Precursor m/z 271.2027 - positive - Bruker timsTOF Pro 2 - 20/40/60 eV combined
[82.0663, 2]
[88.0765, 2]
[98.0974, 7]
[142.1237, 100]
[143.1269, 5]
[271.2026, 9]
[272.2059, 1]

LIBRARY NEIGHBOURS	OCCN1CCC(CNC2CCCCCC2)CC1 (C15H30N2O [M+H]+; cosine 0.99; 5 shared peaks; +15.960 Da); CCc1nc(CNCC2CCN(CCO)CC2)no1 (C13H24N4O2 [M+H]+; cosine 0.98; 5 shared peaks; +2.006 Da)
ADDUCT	[M+H]+
FORMULA	C14H26N2O3
FRAGMENTS	142.1237 C8H16NO+; 98.0974 C6H12N+
GROUPS	lactone, alcohol, tertiary amine, piperidine
SMILES	CC1CC(N(C)CC2CCN(CCO)CC2)C(=O)O1
